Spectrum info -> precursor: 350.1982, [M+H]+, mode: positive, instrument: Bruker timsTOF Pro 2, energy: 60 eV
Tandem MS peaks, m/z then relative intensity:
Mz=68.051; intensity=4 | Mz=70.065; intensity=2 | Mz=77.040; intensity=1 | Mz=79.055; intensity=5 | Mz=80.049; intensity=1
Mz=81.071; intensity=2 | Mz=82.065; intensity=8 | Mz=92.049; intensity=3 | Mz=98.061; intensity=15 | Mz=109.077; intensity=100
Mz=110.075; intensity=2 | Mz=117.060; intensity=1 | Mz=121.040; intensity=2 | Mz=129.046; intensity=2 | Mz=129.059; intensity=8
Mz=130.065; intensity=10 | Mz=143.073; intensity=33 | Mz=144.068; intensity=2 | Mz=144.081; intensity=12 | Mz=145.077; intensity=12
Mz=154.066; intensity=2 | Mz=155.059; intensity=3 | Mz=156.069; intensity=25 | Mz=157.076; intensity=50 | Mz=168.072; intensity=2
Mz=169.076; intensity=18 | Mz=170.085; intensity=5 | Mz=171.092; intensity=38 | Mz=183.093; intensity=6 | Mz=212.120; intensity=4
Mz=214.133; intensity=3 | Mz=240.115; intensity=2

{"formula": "C20H23N5O", "smiles": "Cc1cc(C)n(CC(=O)N2CCN(c3ccnc4ccccc34)CC2)n1"}
